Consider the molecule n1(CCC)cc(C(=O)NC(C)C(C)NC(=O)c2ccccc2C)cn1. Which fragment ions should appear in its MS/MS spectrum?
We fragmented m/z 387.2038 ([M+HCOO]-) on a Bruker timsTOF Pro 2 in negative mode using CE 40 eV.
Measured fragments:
91.056 (33, C7H7-), 109.078 (926, C6H9N2-), 125.072 (33, C6H9N2O-), 134.061 (816, C8H8NO-), 152.083 (438, C7H10N3O-), 188.108 (30, C12H14NO-), 205.135 (95, C12H17N2O-), 206.129 (25, C11H16N3O-), 231.113 (28, C13H15N2O2-), 341.199 (999, C19H25N4O2-)
Ion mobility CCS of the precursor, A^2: 197.3
